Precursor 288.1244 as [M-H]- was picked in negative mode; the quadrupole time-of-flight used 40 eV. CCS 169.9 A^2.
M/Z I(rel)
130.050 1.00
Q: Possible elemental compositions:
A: C16H19NO4 (+0.9 ppm), C11H22F3NO2S (-2.3 ppm), C13H20FNO5 (-3.0 ppm), C17H15N5 (-3.7 ppm), C10H21F2NO6 (-7.0 ppm); 21 CHNOPSFCl formulas within 10 ppm
Q: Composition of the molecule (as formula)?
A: C16H19NO4
Q: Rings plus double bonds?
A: 8
Q: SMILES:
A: O=C(O)C1CN(C(=O)C2CCCc3ccccc32)CCO1
